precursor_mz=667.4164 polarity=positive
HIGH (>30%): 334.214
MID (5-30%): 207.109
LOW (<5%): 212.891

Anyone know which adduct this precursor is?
[2M+H]+
Mass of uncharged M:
333.2052
Formula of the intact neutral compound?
C18H27N3O3
Identify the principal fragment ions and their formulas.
334.214 C18H28N3O3+
MS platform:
Bruker timsTOF Pro 2
Collision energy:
40 eV
Collision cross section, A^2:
274.8
